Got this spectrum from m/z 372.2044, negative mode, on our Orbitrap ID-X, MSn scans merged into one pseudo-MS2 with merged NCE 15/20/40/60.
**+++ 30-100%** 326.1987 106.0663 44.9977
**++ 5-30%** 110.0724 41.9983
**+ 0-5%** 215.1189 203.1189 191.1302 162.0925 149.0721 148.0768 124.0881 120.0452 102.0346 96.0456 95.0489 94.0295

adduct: [M+HCOO]-
neutral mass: 327.2059
formula: C18H25N5O
fragments: 326.1987 C18H24N5O-, 106.0663 C7H8N-, 41.9983 CNO-
groups: amide; pyridine; piperidine; pyrazole
smiles: CCc1cncc(C(=O)NC2CCCN(c3cc(C)nn3C)C2)c1
